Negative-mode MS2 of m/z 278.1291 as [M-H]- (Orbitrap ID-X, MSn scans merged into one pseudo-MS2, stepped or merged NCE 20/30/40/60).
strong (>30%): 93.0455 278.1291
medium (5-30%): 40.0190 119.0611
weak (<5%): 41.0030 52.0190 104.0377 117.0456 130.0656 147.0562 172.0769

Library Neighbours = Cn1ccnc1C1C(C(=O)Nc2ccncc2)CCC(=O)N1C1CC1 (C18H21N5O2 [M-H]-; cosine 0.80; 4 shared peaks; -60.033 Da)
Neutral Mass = 279.1372
Candidate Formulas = C9H21N5O3S (-0.5 ppm), C7H15F2N9O (-1.4 ppm), C17H17N3O (-2.8 ppm); 7 CHNOPSFCl formulas within 5 ppm
Formula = C17H17N3O
Fragments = 130.0656 C9H8N-, 119.0611 C7H7N2-, 93.0455 C5H5N2-
Class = Indoles and derivatives / N-alkylindoles
Smiles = Cn1cc(C(=O)C2CCc3nc[nH]c3C2)c2ccccc21
Name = Ramosetron
